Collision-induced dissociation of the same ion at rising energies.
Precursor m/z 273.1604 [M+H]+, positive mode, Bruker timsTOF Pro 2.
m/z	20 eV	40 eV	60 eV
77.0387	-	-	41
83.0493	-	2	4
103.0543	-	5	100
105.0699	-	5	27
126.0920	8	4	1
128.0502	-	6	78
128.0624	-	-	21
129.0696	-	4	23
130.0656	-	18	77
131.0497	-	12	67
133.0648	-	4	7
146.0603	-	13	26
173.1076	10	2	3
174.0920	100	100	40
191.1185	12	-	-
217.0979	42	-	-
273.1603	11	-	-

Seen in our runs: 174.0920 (C11H12NO+) tops the low-energy scan, 103.0543 (C8H7+) tops the high-energy scan.
Exercise: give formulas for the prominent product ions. 217.0979 C12H13N2O2+, 191.1185 C11H15N2O+, 174.0920 C11H12NO+, 146.0603 C9H8NO+, 131.0497 C9H7O+, 130.0656 C9H8N+, 129.0696 C10H9+, 128.0624 C10H8+. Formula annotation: C16H20N2O2. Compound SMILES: O=C(CC1CC1)NCCN1CCc2ccccc2C1=O.
